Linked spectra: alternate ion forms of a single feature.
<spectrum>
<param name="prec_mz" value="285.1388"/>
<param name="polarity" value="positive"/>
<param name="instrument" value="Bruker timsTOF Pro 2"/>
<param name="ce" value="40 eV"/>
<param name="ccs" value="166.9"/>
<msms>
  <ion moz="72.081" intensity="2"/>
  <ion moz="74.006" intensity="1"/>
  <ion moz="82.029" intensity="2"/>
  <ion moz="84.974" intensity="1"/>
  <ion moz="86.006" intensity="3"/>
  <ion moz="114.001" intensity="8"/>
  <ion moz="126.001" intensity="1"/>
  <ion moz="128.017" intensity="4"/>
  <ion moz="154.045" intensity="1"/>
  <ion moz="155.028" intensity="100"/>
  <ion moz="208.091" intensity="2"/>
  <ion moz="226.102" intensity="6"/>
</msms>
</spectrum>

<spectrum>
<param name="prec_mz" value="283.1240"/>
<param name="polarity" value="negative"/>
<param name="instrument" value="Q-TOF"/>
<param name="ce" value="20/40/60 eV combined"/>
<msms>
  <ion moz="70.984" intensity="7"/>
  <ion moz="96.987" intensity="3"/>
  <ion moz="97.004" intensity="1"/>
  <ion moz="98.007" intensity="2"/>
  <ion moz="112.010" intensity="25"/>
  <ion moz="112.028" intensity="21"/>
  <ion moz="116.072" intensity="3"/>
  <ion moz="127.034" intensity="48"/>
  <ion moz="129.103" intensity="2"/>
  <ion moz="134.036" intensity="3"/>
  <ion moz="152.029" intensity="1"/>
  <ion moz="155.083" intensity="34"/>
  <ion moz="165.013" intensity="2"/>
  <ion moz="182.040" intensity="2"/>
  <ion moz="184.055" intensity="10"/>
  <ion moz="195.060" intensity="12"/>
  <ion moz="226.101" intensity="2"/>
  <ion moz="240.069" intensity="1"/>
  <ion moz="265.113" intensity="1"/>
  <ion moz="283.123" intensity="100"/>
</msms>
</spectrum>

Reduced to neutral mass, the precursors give 284.1315 from 285.1388 as [M+H]+; 284.1313 from 283.1240 as [M-H]-.
FORMULA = C12H20N4O2S
FRAGMENTS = from the [M-H]- precursor, 195.060 C9H11N2OS-, 155.083 C7H11N2O2-, 127.034 C5H7N2S-, 112.028 C4H4N2O2-, 112.010 C4H4N2S-
SMILES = CNC(=O)C(NC(=O)c1c(C)nsc1NC)C(C)C
NAME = N,3-dimethyl-2-{[3-methyl-5-(methylamino)-1,2-thiazol-4-yl]formamido}butanamide
